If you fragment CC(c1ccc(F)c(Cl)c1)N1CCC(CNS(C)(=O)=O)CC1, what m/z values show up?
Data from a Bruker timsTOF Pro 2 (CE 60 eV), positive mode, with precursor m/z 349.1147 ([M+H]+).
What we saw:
m/z (Th) | height
74.0161 | 4
75.0239 | 14
91.0548 | 2
95.0295 | 4
96.0375 | 5
96.0818 | 2
98.0969 | 27
101.0391 | 100
102.0468 | 55
121.0454 | 54
122.0529 | 29
129.0455 | 12
131.0065 | 2
137.0159 | 40
157.0223 | 48
CCS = 175.7
